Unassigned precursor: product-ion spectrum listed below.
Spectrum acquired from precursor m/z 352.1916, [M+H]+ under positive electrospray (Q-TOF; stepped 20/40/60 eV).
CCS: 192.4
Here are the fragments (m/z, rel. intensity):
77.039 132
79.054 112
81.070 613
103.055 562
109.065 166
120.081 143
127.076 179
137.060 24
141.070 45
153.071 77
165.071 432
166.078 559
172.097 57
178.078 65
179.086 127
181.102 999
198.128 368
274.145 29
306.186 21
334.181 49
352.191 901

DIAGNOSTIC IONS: 77.039 = phenyl
FORMULA: C22H25NO3
SMILES: C1CC(C(=O)O)CCC1C(=O)NCC(c1ccccc1)c1ccccc1
